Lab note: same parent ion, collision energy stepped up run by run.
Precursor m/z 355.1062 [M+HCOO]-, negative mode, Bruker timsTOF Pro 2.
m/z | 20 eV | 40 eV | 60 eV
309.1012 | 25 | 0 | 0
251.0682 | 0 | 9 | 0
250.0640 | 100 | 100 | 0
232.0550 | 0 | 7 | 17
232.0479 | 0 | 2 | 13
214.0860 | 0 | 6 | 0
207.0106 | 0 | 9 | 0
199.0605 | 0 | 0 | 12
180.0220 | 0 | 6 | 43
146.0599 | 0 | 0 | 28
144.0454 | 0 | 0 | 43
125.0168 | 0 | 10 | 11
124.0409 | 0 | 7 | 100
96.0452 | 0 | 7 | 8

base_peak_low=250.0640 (C13H13ClNO2-); base_peak_high=124.0409 (C6H6NO2-)
FRAGMENTS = 309.1012 C15H18ClN2O3-; 250.0640 C13H13ClNO2-; 232.0550 C13H11ClNO-; 180.0220 C9H7ClNO-; 146.0599 C9H8NO-; 144.0454 C9H6NO-; 125.0168 C7H6Cl-; 124.0409 C6H6NO2-
FORMULA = C15H19ClN2O3
SMILES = Cc1c(Cl)cccc1C(=O)N1CCCC(O)(CC(N)=O)C1
